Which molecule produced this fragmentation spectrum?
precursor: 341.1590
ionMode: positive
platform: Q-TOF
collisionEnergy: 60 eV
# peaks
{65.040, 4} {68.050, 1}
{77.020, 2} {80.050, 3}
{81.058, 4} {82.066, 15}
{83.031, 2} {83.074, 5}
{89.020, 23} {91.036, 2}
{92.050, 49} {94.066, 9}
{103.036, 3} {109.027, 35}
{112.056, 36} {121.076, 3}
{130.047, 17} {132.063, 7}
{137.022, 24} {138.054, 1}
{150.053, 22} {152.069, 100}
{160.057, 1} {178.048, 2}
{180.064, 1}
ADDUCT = [M+H]+
FORMULA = C16H19F3N4O
GROUPS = amide, tertiary amine, nitrile, pyridine, pyrrolidine, trifluoromethyl
SMILES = CN1CC(C(=O)N(CCC#N)Cc2cccnc2)C(C(F)(F)F)C1
